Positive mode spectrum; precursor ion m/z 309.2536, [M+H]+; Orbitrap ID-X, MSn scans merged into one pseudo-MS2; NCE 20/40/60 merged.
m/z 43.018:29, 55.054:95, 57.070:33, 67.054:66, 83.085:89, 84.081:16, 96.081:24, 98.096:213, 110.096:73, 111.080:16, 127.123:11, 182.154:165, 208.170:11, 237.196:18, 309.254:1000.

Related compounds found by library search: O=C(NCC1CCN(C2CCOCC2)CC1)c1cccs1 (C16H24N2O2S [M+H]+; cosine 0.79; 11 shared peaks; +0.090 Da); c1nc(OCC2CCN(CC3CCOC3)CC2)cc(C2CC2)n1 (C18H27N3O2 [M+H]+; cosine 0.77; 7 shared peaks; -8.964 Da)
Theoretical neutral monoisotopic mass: 308.2464
Identify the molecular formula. C18H32N2O2
What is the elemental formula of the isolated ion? C18H33N2O2+
Are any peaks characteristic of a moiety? 57.070 = butyl cation
What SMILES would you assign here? O=C(CC1CCCC1)NCC1CCN(C2CCOCC2)CC1
